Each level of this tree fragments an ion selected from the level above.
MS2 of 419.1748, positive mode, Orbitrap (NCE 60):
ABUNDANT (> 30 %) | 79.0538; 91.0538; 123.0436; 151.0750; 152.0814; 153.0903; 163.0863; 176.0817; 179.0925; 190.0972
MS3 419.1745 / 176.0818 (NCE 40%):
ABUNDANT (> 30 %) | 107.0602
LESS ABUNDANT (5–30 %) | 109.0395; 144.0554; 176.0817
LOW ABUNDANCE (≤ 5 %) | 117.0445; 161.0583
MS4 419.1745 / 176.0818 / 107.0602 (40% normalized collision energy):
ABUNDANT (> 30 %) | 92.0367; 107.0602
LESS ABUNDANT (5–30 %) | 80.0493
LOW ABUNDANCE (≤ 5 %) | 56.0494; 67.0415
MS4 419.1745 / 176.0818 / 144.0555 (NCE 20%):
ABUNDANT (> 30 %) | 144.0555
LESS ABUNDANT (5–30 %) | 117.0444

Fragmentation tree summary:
C20H27N4O4S+, minus C11H17NO3S gives C9H10N3O+, minus C3H3NO gives C6H7N2+
C20H27N4O4S+, minus C11H17NO3S gives C9H10N3O+, minus CH4O gives C8H6N3+
Anyone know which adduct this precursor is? [M+H]+
What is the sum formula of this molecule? C20H26N4O4S
Candidate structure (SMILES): CCOc1ccc(S(=O)(=O)N2CC3CN(c4nccc(OC)n4)CC3C2)cc1C
